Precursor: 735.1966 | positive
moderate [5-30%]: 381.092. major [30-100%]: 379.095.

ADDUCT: [2M+Na]+
FORMULA: C18H17ClN4O2
RDBE: 12
INSTRUMENT: Bruker timsTOF Pro 2
COLLISION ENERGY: 60 eV
CCS: 262.2
